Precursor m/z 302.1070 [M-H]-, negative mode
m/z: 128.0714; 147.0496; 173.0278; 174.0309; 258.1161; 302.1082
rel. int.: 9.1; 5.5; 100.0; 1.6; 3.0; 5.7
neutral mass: 303.1140
formula: C13H21NO5S
rdbe: 4
smiles: O=C(O)CC1CCCN1C(=O)CS(=O)(=O)C1CCCC1
instrument: Bruker timsTOF Pro 2
collision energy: 20 eV
ccs: 177.0
